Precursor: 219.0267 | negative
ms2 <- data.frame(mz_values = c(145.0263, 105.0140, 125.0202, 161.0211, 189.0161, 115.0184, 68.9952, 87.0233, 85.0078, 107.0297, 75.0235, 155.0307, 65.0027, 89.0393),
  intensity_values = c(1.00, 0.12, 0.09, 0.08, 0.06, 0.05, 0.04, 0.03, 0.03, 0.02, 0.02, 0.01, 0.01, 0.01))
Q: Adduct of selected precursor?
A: [M-H]-
Q: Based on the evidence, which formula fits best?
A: C9H7F3O3
Q: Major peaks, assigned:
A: 189.0161 C8H4F3O2-, 161.0211 C7H4F3O-, 145.0263 C7H4F3-, 125.0202 C7H3F2-, 115.0184 C8H3O-, 68.9952 CF3-
Q: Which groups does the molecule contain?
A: carboxylic acid, methoxy, benzene ring, trifluoromethyl
Q: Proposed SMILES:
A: COc1cc(C(F)(F)F)ccc1C(=O)O
Q: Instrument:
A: Orbitrap ID-X
Q: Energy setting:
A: NCE 60%
